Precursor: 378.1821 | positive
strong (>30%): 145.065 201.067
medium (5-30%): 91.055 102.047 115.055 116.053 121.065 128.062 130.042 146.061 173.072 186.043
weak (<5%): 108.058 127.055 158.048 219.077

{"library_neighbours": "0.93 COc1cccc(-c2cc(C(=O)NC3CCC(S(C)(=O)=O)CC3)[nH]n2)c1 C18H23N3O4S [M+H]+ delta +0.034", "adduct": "[M+H]+", "candidate_formulas": "C15H29ClN5O2P (+0.2 ppm), C22H23N3O3 (+2.3 ppm), C17H29F2N3S2 (-6.0 ppm), C14H30ClF2N3O2S (+8.7 ppm); 73 CHNOPSFCl formulas within 10 ppm", "formula": "C22H23N3O3", "precursor_ion": "C22H24N3O3+", "fragments": "201.067 C11H9N2O2+; 186.043 C10H6N2O2+; 146.061 C9H8NO+; 145.065 C10H9O+; 130.042 C7H4N3+; 128.062 C10H8+; 115.055 C9H7+; 102.047 C8H6+", "smiles": "COc1cccc(-c2cc(C(=O)NCC3CCOC3c3ccccc3)[nH]n2)c1", "instrument": "Bruker timsTOF Pro 2", "collision_energy": "60 eV", "ccs": "196.7"}
